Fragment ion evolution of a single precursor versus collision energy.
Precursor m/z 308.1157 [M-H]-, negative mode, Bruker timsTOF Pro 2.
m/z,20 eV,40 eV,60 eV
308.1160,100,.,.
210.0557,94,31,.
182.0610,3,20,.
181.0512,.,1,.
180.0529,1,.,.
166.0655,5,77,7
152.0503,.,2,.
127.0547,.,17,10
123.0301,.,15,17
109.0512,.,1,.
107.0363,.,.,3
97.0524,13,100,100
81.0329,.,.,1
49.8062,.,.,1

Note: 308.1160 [C16H14N5O2-] is the top peak at low CE, replaced by 97.0524 [C3H5N4-] once the energy is high.
1. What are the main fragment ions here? 210.0557 C13H8NO2-, 182.0610 C12H8NO-, 166.0655 C12H8N-, 127.0547 C10H7-, 123.0301 C4H3N4O-, 97.0524 C3H5N4-
2. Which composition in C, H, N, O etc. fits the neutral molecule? C16H15N5O2
3. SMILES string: Cc1nc(NC(=O)CNC(=O)c2ccc3ccccc3c2)n[nH]1
